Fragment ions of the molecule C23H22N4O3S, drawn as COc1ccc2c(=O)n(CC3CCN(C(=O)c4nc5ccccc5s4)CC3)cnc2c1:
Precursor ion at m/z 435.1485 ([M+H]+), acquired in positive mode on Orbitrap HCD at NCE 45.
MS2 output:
# +++ [> 30 %]
180.0114	259.0900
# ++ [5–30 %]
81.0698	162.0550	177.0659	191.0273
# + [≤ 5 %]
124.0757	150.0549	162.0012	179.0276	205.0431
